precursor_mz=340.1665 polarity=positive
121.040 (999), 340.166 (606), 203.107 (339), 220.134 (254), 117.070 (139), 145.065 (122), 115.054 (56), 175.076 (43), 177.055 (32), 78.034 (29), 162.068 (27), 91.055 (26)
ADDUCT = [M+H]+
FORMULA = C19H21N3O3
FRAGMENTS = 220.134 C13H18NO2+, 203.107 C13H15O2+, 121.040 C6H5N2O+
DIAGNOSTIC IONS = 91.055 = benzyl/tropylium
SMILES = O=C(Nc1cccnc1)N1CCCC1c1ccc2c(c1)OCCCO2
INSTRUMENT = Bruker timsTOF Pro 2
COLLISION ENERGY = stepped 20/40/60 eV
CCS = 184.9
